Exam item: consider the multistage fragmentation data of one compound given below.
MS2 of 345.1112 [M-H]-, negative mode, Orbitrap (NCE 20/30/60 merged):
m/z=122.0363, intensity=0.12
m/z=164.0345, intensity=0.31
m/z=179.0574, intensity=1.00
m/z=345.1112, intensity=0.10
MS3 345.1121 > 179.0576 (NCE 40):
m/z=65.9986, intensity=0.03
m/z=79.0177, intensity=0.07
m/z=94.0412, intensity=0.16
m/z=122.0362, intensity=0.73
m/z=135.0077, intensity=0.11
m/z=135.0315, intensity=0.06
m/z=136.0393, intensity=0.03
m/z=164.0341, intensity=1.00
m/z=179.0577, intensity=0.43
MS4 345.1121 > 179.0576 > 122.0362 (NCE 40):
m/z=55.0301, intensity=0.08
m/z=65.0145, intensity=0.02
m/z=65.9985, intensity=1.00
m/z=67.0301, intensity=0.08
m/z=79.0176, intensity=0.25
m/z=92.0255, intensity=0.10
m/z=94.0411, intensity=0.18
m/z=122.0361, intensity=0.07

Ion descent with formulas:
C15H14FN6O3- -(C8H7FN2O)-> C7H7N4O2- -(C2H3NO)-> C5H4N3O-
Q: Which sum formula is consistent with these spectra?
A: C15H15FN6O3
Q: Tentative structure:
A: Cn1c(=O)c2c(ncn2CCC(=O)Nc2ccncc2F)n(C)c1=O
